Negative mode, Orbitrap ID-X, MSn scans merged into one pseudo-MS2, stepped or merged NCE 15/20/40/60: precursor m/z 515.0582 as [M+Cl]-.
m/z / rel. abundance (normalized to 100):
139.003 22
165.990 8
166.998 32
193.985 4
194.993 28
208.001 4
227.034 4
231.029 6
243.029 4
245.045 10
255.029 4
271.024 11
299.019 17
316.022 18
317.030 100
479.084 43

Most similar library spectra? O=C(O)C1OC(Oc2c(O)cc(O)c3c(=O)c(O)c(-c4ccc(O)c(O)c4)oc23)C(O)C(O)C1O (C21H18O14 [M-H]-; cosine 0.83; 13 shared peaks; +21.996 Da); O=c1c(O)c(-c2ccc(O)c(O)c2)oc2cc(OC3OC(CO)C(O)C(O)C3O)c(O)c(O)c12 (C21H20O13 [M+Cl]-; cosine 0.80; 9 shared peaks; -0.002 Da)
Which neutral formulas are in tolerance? C20H27Cl2FN2O2S2 (+2.7 ppm), C21H20O13 (-3.3 ppm), C16H26ClFO11S (+4.1 ppm); 239 CHNOPSFCl formulas within 5 ppm
Assigned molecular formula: C21H20O13
What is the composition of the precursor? C21H20ClO13-
Interpreted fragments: 479.084 C21H19O13-, 317.030 C15H9O8-, 316.022 C15H8O8-
Neutral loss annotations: ClH (hydrogen chloride) to 479.084
Natural-product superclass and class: Shikimates and Phenylpropanoids > Flavonoids
In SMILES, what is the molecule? C1(O)C(O)C(CO)OC(Oc2c(O)cc(O)c3c(=O)c(O)c(-c4ccc(O)c(O)c4)oc23)C1O
Compound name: Gossypin
Top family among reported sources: Crassulaceae
